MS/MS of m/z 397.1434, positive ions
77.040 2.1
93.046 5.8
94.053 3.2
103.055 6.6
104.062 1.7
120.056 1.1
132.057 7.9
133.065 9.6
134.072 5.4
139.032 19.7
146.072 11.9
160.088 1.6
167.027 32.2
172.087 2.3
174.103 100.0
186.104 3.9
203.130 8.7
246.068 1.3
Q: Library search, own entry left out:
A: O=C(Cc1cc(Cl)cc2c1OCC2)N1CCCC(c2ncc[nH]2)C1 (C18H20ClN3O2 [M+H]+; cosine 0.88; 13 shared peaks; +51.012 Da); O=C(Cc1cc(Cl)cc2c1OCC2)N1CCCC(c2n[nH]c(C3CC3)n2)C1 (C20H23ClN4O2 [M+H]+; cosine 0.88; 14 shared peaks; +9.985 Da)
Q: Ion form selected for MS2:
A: [M+H]+
Q: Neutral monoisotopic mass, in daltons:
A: 396.1353
Q: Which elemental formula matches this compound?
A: C21H21ClN4O2
Q: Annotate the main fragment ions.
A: 174.103 C10H12N3+, 167.027 C9H8ClO+, 146.072 C8H8N3+, 139.032 C8H8Cl+, 133.065 C9H9O+
Q: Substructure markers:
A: 77.040 = phenyl
Q: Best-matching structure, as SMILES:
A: n12ccccc1nnc2C1CCCN(C(=O)Cc2cc(Cl)cc3c2OCC3)C1
Q: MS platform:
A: Bruker timsTOF Pro 2
Q: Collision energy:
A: 60 eV
Q: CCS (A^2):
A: 179.2
